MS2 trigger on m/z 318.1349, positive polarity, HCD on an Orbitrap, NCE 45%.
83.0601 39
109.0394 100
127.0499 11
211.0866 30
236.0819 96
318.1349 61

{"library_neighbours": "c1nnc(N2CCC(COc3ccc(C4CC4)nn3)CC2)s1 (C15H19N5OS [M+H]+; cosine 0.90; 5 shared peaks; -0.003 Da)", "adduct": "[M+H]+", "neutral_mass": "317.1277", "formula": "C18H15N5O", "precursor_ion": "C18H16N5O+", "rdbe": "14", "groups": "amide; benzene ring; imidazole; pyrazole", "smiles": "Cn1ccc(C(=O)Nc2ccc(-c3nc4ccccc4[nH]3)cc2)n1"}
